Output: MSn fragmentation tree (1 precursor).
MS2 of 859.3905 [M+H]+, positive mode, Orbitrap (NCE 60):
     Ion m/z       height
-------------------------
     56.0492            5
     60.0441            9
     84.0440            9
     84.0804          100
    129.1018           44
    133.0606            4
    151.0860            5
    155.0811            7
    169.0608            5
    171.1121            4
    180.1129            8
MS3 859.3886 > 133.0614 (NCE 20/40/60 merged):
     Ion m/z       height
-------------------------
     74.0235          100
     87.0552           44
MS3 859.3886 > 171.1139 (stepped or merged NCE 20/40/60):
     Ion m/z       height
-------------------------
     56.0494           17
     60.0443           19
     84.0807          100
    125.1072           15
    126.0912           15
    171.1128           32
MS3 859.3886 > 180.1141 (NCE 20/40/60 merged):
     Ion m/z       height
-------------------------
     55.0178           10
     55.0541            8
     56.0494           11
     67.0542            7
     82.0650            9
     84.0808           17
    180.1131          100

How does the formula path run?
C33H55N12O15+ -(C29H46N10O12)-> C4H9N2O3+
C33H55N12O15+ -(C25H40N10O13)-> C8H15N2O2+
C33H55N12O15+ -(C24H41N9O14)-> C9H14N3O+
Best-fit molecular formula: C33H54N12O15. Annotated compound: Nonathymulin. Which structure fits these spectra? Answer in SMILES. O=C(CNC(=O)C(CCC(N)=O)NC(=O)C(CO)NC(=O)C(CCCCN)NC(=O)C(C)NC(=O)C1CCC(=O)N1)NCC(=O)NC(CO)C(=O)NC(CC(N)=O)C(=O)O.
